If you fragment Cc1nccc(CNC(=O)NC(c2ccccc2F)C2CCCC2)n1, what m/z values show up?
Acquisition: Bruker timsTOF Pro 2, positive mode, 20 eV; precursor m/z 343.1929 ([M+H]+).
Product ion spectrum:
109.045 86
124.087 999
150.066 406
167.093 88
177.108 345
194.134 42
343.193 152
